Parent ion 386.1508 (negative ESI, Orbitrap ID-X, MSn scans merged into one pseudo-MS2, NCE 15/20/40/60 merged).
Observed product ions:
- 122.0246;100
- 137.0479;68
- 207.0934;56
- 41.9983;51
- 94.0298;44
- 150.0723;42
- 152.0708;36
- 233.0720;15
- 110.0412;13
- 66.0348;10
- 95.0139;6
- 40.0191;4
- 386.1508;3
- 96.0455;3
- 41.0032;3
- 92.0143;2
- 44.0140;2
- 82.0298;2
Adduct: [M-H]-
Formula: C20H22FN3O4
Smiles: COc1cccc(NC(=O)NCC2CC(=O)N(c3ccc(F)cc3)C2)c1OC
